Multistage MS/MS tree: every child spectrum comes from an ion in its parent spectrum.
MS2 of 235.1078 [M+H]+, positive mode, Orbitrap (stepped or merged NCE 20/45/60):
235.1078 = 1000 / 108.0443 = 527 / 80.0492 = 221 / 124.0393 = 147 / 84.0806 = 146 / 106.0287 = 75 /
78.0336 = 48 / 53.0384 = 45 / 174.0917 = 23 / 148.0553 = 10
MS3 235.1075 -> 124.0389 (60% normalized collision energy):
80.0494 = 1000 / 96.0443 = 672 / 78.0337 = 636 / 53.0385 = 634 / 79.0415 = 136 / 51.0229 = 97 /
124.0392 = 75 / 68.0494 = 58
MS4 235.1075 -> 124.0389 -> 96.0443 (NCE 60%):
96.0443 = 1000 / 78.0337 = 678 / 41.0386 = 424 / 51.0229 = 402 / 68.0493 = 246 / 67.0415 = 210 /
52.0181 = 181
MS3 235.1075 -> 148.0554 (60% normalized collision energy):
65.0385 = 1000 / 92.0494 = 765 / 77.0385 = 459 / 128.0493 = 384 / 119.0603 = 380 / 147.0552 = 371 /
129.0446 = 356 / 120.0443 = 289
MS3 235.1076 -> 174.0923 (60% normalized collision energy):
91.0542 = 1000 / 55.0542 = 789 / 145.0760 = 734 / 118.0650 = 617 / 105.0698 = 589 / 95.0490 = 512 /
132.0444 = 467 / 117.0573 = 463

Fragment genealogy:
C12H15N2O3+ -(C6H9NO)-> C6H6NO2+ -(CO)-> C5H6NO+
C12H15N2O3+ -(CH3NO2)-> C11H12NO+
Formula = C12H14N2O3
Smiles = O=C(O)C1CCCCN1C(=O)c1cccnc1
